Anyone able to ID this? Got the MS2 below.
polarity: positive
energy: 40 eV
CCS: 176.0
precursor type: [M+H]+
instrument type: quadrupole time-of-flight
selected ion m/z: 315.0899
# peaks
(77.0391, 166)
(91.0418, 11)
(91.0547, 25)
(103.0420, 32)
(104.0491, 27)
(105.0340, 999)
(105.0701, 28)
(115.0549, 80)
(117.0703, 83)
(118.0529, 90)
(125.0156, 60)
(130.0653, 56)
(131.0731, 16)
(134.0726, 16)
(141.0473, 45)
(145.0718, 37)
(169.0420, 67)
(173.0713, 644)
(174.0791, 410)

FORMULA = C17H15ClN2O2
SMILES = Cc1cc(OC(C)c2nnc(-c3ccccc3)o2)ccc1Cl
NAME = 2-[1-(4-chloro-3-methylphenoxy)ethyl]-5-phenyl-1,3,4-oxadiazole
